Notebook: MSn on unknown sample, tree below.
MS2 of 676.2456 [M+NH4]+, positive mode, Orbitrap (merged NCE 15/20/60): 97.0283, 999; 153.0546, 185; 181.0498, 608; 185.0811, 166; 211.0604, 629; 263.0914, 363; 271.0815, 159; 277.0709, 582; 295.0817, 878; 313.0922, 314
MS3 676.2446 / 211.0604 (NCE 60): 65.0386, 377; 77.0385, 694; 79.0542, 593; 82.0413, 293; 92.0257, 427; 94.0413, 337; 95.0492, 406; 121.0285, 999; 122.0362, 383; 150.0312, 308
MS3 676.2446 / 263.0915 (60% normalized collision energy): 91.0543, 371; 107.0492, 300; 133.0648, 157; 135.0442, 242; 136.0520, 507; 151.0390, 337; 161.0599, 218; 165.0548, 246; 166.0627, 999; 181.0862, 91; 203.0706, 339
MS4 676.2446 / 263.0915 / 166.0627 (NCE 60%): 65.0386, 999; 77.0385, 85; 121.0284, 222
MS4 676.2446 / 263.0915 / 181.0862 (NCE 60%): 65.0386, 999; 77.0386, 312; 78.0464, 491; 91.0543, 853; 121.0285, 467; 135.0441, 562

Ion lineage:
C29H42NO17+, minus C19H31NO12 gives C10H11O5+
C29H42NO17+, minus C15H27NO12 gives C14H15O5+, minus C5H5O2 gives C9H10O3+
C29H42NO17+, minus C15H27NO12 gives C14H15O5+, minus C4H2O2 gives C10H13O3+
1. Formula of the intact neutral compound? C29H38O17
2. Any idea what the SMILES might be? COc1cc(C(=O)OCC2(O)COC(OCC3OC(Oc4c(OC)cc(CO)cc4OC)C(O)C(O)C3O)C2O)cc(OC)c1O
